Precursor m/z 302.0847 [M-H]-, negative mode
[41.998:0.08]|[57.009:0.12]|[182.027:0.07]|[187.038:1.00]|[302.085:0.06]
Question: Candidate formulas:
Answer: C10H20Cl2FN3O2 (+1.0 ppm), C16H17NO3S (-3.1 ppm), C6H13ClF3N9 (-4.9 ppm); 25 CHNOPSFCl formulas within 5 ppm
Question: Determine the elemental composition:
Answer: C16H17NO3S
Question: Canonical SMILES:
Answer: O=C(Cc1ccsc1)NCC(O)c1ccc2c(c1)CCO2
Question: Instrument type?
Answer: Orbitrap ID-X
Question: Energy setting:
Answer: NCE 30%
